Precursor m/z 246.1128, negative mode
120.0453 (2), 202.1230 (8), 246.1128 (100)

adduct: [M-H]-
formula: C14H17NO3
fragments: 202.1230 C13H16NO-
smiles: CC1(C(=O)O)CCN(C(=O)c2ccccc2)CC1
name: 1-benzoyl-4-methylpiperidine-4-carboxylic acid
instrument: Orbitrap ID-X
collision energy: NCE 20/30/45/60 merged
